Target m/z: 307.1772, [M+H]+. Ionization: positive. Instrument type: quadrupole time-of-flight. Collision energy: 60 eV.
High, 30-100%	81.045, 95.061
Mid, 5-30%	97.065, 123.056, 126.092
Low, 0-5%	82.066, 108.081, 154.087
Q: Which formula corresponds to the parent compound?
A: C15H22N4O3
Q: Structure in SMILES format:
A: CNC(=O)C12CCOCC1CN(C(=O)CCc1c[nH]cn1)C2
Q: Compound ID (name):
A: (3aR,7aR)-2-[3-(1H-imidazol-4-yl)propanoyl]-N-methyl-octahydropyrano[3,4-c]pyrrole-7a-carboxamide
